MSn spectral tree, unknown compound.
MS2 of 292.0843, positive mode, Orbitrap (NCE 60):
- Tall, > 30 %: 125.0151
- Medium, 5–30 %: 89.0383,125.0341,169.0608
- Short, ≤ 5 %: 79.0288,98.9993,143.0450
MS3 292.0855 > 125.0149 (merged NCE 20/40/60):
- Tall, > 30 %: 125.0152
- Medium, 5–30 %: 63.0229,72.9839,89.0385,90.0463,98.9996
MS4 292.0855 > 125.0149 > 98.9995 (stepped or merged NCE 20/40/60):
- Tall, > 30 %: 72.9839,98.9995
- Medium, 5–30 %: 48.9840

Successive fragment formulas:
C14H15ClN3O2+ -(C7H9N3O2)-> C7H6Cl+ -(C2H2)-> C5H4Cl+
{"adduct": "[M+H]+", "formula": "C14H14ClN3O2", "smiles": "O=C(NCc1ccc(Cl)cc1)c1cn2c(n1)COCC2", "name": "N-[(4-chlorophenyl)methyl]-5H,6H,8H-imidazo[2,1-c][1,4]oxazine-2-carboxamide"}
